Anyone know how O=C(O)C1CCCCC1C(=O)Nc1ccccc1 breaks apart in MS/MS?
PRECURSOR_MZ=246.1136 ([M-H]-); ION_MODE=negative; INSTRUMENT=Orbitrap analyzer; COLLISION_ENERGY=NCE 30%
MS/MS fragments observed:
MZ & Height \\
92.050 & 74 \\
109.065 & 23 \\
125.060 & 3 \\
153.055 & 100 \\
200.107 & 20 \\
202.123 & 66 \\
228.102 & 28 \\
246.113 & 17 \\
